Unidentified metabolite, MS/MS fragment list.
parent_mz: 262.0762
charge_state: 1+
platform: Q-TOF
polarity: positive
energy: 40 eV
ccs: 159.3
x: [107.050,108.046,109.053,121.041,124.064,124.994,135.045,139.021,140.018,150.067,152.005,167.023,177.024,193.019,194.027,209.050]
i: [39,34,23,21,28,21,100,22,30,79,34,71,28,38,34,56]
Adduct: [M+H]+
Formula: C11H11N5OS
Smiles: COc1ccc(-n2cnnc2SCCC#N)cn1
